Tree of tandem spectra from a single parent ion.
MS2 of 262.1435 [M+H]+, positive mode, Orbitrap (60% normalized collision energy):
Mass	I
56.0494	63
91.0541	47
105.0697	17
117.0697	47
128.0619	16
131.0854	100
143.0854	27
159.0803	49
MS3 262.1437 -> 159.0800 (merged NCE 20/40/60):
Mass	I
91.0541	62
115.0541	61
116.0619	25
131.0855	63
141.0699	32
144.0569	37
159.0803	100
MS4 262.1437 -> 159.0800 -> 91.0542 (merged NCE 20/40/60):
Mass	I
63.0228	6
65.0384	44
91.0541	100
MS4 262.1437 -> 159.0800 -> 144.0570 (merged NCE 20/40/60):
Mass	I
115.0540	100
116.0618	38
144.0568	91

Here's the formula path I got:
C15H20NO3+ -(C4H9NO2)-> C11H11O+ -(C4H4O)-> C7H7+
C15H20NO3+ -(C4H9NO2)-> C11H11O+ -(CH3)-> C10H8O+
Q: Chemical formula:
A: C15H19NO3
Q: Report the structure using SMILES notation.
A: CCOC(=O)CN1C(=O)CC(c2ccccc2)C1C
